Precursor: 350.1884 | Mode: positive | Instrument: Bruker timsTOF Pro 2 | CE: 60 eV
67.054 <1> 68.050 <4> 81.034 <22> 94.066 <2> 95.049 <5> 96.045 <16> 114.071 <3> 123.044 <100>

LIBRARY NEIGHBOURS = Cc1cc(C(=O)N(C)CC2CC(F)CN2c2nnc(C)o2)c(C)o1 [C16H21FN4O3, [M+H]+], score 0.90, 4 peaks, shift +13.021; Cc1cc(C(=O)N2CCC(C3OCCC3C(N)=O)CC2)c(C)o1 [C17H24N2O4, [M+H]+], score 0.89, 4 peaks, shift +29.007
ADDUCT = [M+H]+
NEUTRAL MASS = 349.1802
CANDIDATE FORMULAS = C15H25F2N3O4 (-0.5 ppm), C18H24FN3O3 (+2.7 ppm), C13H24F5N3O2 (+6.5 ppm), C15H25F6NO (-8.3 ppm); 39 CHNOPSFCl formulas within 10 ppm
FORMULA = C18H24FN3O3
FRAGMENTS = 123.044 C7H7O2+, 96.045 C5H6NO+, 95.049 C6H7O+, 81.034 C5H5O+, 68.050 C4H6N+
SMILES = Cc1cc(CN2CC(F)CC2CN(C)C(=O)c2cc(C)oc2C)on1
